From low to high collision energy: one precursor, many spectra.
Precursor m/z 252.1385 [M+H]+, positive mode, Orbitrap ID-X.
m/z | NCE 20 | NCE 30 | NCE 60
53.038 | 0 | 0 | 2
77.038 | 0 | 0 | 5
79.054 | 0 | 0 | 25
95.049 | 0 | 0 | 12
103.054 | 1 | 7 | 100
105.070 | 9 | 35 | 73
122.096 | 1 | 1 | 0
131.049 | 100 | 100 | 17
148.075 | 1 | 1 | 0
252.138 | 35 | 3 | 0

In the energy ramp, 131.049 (C9H7O+) starts as the base peak and 103.054 (C8H7+) ends as it.
1. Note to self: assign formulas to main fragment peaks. 131.049 C9H7O+, 105.070 C8H9+, 103.054 C8H7+, 79.054 C6H7+
2. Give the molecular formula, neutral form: C17H17NO
3. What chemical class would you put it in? Cinnamic acids and derivatives / Cinnamic acid amides
4. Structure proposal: O=C(C=Cc1ccccc1)NCCc1ccccc1
5. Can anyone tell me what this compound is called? N-Phenethylcinnamamide
6. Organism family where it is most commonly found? Asteraceae
